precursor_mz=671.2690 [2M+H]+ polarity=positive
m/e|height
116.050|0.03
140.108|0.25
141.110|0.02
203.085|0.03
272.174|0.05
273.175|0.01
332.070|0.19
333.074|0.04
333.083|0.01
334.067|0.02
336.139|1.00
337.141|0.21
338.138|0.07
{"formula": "C16H21N3O3S", "name": "1-(3-cyanophenyl)-N-[3-(2-oxopiperidin-1-yl)propyl]methanesulfonamide", "smiles": "c1(CS(=O)(=O)NCCCN2CCCCC2=O)cccc(C#N)c1", "instrument": "Bruker timsTOF Pro 2", "collision_energy": "40 eV", "ccs": "236.8"}
